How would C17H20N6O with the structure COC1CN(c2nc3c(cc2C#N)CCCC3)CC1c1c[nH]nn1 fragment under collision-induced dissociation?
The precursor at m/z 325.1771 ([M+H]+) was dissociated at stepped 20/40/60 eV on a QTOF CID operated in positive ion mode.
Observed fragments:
325.1769	100	C17H21N6O+
265.1440	61
238.1325	48	C15H16N3+
236.1187	26	C15H14N3+
80.0496	26	C5H6N+
224.1180	25	C14H14N3+
280.1440	25
186.1032	22	C11H12N3+
112.0759	22
198.1020	18	C12H12N3+
170.0714	15	C10H8N3+
210.1032	13	C13H12N3+
92.0495	13
248.1186	11
196.0873	10	C12H10N3+
82.0655	10	C5H8N+
